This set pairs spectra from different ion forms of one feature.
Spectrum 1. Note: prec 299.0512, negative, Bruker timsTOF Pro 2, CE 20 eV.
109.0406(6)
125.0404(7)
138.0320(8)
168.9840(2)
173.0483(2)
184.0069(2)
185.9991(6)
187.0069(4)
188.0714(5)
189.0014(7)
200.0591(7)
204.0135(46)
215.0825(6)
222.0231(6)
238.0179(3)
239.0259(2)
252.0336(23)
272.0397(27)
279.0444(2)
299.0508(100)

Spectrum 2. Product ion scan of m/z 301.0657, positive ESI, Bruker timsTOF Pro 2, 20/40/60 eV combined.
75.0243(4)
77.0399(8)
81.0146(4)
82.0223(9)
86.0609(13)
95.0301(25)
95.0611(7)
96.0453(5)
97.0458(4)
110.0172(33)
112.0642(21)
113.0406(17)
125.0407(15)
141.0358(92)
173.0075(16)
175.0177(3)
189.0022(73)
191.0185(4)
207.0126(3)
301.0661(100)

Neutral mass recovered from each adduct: 300.0585 from 299.0512 as [M-H]-, 300.0584 from 301.0657 as [M+H]+.
Give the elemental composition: C12H13FN2O4S
Identify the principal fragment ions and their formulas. from the [M+H]+ precursor, 189.0022 C7H6FO3S+; 113.0406 C6H6FO+; 112.0642 C5H8N2O+; 110.0172 C6H3FO+; 95.0301 C6H4F+
Deduced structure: COc1ccc(S(=O)(=O)Nc2onc(C)c2C)c(F)c1
Substance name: N-(3,4-dimethyl-1,2-oxazol-5-yl)-2-fluoro-4-methoxybenzene-1-sulfonamide
